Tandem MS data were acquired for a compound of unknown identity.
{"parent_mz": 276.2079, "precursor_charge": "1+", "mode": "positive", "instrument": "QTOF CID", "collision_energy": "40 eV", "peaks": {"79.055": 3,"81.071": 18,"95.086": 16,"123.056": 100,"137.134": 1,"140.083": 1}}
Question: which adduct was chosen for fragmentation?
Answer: [M+H]+
Question: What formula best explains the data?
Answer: C16H25N3O
Question: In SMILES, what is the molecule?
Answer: Cc1[nH]nc(C(=O)NC2CCCCC23CCCC3)c1C
Question: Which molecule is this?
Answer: 4,5-dimethyl-N-{spiro[4.5]decan-6-yl}-1H-pyrazole-3-carboxamide
